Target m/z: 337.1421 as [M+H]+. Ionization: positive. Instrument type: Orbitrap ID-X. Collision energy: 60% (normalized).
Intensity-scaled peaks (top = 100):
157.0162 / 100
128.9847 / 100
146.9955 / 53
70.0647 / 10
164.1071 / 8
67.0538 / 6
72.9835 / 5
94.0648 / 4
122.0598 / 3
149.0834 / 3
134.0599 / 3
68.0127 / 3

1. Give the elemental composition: C16H21ClN4O2
2. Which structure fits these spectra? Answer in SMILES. CCn1ncc(Cl)c1C(=O)N1CCCC1c1cc(C(C)C)no1
3. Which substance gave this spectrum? 5-[1-(4-CHLORO-1-ETHYL-1H-PYRAZOLE-5-CARBONYL)PYRROLIDIN-2-YL]-3-(PROPAN-2-YL)-1,2-OXAZOLE
